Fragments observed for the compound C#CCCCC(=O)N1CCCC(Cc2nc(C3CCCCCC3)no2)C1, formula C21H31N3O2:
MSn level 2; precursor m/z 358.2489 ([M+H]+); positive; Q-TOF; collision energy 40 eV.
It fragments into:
peakList = {
    81.070: (3, "C6H9+"),
    83.049: (4, "C5H7O+"),
    108.080: (3, "C7H10N+"),
    109.065: (3, "C7H9O+"),
    126.092: (100, "C7H12NO+"),
    139.123: (34, "C8H15N2+"),
    220.134: 5,
    262.155: (19, "C14H20N3O2+"),
    264.207: (5, "C15H26N3O+")
}
Ion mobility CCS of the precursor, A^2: 189.3
